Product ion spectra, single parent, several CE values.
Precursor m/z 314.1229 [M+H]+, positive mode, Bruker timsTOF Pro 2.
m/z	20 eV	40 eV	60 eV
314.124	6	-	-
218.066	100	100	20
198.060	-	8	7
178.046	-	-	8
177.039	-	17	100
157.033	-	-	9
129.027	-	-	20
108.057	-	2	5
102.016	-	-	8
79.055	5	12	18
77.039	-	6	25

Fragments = 218.066 C7H7F3N5+
Formula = C13H14F3N5O
Smiles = c1(NC2C=CC(CO)C2)cc(C)nc2nc(C(F)(F)F)nn12
